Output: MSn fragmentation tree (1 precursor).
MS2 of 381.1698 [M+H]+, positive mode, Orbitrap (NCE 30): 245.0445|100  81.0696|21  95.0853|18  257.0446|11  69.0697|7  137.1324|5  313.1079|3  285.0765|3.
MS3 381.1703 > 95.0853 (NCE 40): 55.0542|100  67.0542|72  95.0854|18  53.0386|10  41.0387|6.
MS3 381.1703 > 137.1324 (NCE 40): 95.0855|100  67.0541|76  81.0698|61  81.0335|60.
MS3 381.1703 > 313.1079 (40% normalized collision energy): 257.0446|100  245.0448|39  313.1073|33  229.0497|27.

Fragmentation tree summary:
C23H25O5+ -(C13H8O5)-> C10H17+
C23H25O5+ -(C5H8)-> C18H17O5+
- Elemental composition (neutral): C23H24O5
- Compound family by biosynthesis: Shikimates and Phenylpropanoids > Xanthones
- What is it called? 7-[(2E)-3,7-dimethylocta-2,6-dienoxy]-1,3-dihydroxyxanthen-9-one
- In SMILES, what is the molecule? CC(C)=CCCC(C)=CCOc1ccc2oc3cc(O)cc(O)c3c(=O)c2c1
- Which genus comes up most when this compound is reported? Cratoxylum
